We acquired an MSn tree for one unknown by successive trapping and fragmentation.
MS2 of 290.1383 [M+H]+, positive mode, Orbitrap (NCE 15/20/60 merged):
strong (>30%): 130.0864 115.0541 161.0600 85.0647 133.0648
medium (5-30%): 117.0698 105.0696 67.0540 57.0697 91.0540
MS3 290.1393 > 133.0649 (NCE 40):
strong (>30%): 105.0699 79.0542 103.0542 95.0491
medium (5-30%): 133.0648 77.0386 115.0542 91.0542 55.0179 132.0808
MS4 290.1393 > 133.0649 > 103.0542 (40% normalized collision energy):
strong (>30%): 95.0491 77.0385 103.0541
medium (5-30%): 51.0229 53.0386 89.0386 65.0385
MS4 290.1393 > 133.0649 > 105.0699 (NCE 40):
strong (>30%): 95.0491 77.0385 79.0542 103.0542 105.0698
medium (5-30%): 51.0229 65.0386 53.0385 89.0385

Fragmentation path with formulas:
C16H20NO4+ -(C7H11NO3)-> C9H9O+ -(CH2O)-> C8H7+
C16H20NO4+ -(C7H11NO3)-> C9H9O+ -(CO)-> C8H9+
1. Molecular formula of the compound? C16H19NO4
2. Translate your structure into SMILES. O=C(NC1(C(=O)O)CCc2ccccc21)C1CCCCO1
